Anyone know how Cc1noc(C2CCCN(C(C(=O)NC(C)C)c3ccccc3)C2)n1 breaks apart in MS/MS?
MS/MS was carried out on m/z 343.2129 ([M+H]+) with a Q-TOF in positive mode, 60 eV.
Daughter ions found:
> 30 % at m/z 106.0656 [C7H8N+]; 79.0545 [C6H7+].
5–30 % at m/z 172.1131 [C12H14N+]; 148.1127 [C10H14N+]; 145.0764 [C9H9N2+]; 91.0545 [C7H7+]; 83.0243 [C3H3N2O+]; 77.0389 [C6H5+].
